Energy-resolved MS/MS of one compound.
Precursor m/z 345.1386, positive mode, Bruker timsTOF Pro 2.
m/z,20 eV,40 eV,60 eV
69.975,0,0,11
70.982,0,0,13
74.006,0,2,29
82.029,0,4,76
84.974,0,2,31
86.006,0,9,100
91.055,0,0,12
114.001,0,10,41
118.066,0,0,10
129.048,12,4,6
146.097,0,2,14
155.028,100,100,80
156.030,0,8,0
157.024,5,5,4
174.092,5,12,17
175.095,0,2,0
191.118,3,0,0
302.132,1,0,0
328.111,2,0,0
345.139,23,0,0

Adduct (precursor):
[M+H]+
Fragment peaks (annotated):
174.092 C11H12NO+, 155.028 C6H7N2OS+, 146.097 C10H12N+, 129.048 C5H9N2S+, 118.066 C8H8N+, 91.055 C7H7+, 82.029 C4H4NO+
Proposed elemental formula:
C17H20N4O2S
Structure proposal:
Cc1nsc(NC)c1C(=O)NCc1cccc(N2CCCC2=O)c1
